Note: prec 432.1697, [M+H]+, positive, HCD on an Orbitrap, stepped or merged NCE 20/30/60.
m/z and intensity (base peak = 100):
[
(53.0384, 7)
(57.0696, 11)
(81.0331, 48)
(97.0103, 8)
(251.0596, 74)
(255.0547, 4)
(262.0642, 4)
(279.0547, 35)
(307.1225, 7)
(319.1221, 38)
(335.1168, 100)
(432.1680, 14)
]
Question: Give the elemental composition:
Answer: C20H25N5O4S
Question: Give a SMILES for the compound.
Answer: Cn1c(=O)c2c(SCC(=O)NCc3ccco3)nc(CC(C)(C)C)nc2n(C)c1=O
